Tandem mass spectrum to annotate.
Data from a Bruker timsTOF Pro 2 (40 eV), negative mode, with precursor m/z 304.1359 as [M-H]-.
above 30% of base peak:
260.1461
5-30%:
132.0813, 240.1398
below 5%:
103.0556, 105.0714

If [M-H]- is correct, the neutral compound is 304.1359 + 1.0073 = 305.1432 Da.
Of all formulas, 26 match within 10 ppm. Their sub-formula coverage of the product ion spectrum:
C17H20FNO3 +1.5 ppm, 100%
C14H21F2NO4 -2.3 ppm, 100%
C7H18F3N7O3 +2.8 ppm, 100%
C9H19N7O5 -5.2 ppm, 100%
C20H19NO2 +5.2 ppm, 100%
Fragment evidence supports C17H20FNO3 and C9H19N7O5 equally; accepted formula C17H20FNO3 at +1.5 ppm with RDBE 8.
Explained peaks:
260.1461 C16H19FNO-, loss of carbon dioxide (CO2)
240.1398 C16H18NO-, loss of CHFO2
132.0813 C9H10N-, loss of C8H9FO3
103.0556 C8H7-, loss of C9H12FNO3
Possible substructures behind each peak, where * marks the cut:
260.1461 *c1ccc2c(c1)CN(C(=O)C1CCCC(F)C1)CC2
240.1398 *c1ccc2c(c1)CN(C(=O)C1CCCC(*)C1)CC2
132.0813 *c1ccc2c(c1)CN(*)CC2
Candidate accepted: O=C(O)c1ccc2c(c1)CN(C(=O)C1CCCC(F)C1)CC2, C17H20FNO3.
